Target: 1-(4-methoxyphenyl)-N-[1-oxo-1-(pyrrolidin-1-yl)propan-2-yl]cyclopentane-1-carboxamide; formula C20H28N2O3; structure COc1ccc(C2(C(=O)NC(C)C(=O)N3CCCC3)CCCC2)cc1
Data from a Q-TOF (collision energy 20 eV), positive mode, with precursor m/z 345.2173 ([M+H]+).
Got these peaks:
{"productMz": [72.0812, 175.1123, 246.1498, 274.1443, 345.2183], "relInt": [23, 100, 30, 57, 2], "assignment": ["C4H10N+", "C12H15O+", "C15H20NO2+", "C16H20NO3+", "C20H29N2O3+"]}
